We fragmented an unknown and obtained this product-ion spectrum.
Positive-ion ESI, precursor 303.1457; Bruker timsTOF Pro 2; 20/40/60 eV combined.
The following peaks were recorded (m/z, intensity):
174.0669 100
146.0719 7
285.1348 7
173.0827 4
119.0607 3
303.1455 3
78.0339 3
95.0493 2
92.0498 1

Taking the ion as [M+H]+, the neutral mass is 303.1457 - 1.0073 = 302.1384 Da.
33 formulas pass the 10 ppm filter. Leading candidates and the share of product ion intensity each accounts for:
C15H18N4O3 +1.8 ppm, 100%
C12H19FN4O4 -2.0 ppm, 97%
C13H23N2O4P -3.7 ppm, 100%
C14H23ClN2O3 -4.3 ppm, 98%
Equal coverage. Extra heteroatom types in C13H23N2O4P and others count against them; C15H18N4O3 stands (+1.8 ppm, RDBE 9).
Consistent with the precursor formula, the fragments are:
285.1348 C15H17N4O2+, loss of water (H2O)
174.0669 C9H8N3O+, loss of C6H11NO2
173.0827 C9H9N4+, loss of C6H10O3
146.0719 C8H8N3+, loss of C7H11NO3
The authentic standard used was (1S,2R)-2-{5,7-dimethylpyrazolo[1,5-a]pyrimidine-3-amido}cyclopentane-1-carboxylic acid, C15H18N4O3, SMILES Cc1cc(C)n2ncc(C(=O)NC3CCCC3C(=O)O)c2n1.
Stereo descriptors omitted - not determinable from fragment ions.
